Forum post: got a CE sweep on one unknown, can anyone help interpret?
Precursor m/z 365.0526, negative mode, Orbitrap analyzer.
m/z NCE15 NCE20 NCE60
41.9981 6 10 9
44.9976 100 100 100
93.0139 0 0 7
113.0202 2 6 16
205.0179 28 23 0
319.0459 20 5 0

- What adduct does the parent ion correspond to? [M+HCOO]-
- What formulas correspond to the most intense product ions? 319.0459 C14H9F2N4OS-, 113.0202 C6H3F2-, 41.9981 CNO-
- Which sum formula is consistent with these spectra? C14H10F2N4OS
- Structure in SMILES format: C(NC(=O)c1c(F)cccc1F)c1cn(-c2ccsc2)nn1
